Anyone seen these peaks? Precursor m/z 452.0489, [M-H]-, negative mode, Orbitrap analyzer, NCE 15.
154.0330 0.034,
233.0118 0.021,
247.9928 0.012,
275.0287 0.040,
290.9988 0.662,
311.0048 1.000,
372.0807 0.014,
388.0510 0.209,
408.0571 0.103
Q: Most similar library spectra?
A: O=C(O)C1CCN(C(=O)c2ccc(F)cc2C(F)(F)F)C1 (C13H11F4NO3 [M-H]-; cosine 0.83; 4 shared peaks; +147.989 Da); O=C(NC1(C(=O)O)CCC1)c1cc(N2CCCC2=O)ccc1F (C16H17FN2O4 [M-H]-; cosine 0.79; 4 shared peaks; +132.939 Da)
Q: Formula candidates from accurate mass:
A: C19H17ClFN3O5S (+0.1 ppm), C11H18ClF6N3O5S (+0.4 ppm), C13H9F6N9OS (+1.5 ppm), C25H13Cl2N5 (+3.0 ppm), C12H14ClF2N9O4S (+3.5 ppm); 188 CHNOPSFCl formulas within 5 ppm
Q: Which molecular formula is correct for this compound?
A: C19H17ClFN3O5S
Q: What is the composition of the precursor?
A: C19H16ClFN3O5S-
Q: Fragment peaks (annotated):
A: 408.0571 C18H16ClFN3O3S-; 388.0510 C18H12ClFN3O4-; 290.9988 C13H5ClFN2O3-; 154.0330 C7H8NOS-
Q: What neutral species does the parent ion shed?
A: CO2 (carbon dioxide) to 408.0571
Q: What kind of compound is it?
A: Organic acids and derivatives > Carboxylic acids and derivatives > Amino acids, peptides, and analogues
Q: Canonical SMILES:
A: Cc1onc(-c2c(F)cccc2Cl)c1C(=O)NC1C(=O)N2C1SC(C)(C)C2C(=O)O
Q: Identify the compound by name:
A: Flucloxacillin
